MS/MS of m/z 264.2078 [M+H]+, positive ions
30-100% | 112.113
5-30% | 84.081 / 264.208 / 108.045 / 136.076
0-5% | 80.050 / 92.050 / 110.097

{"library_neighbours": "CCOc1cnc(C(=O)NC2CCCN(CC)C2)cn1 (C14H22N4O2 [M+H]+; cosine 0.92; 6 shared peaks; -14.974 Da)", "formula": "C15H25N3O", "precursor_ion": "C15H26N3O+", "fragments": "112.113 C7H14N+; 108.045 C6H6NO+; 84.081 C5H10N+", "smiles": "CCOc1ncccc1CNC1CCCN(CC)C1", "instrument": "Bruker timsTOF Pro 2", "collision_energy": "20/40/60 eV combined", "ccs": "162.5"}
